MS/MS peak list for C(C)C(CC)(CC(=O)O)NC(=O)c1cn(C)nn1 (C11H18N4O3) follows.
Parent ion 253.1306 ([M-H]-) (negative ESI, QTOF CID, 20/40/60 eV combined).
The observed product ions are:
strong (>30%): 97.0406 125.0469 253.1310
medium (5-30%): 144.1032
weak (<5%): 65.9981 82.0407 126.0924 181.1336
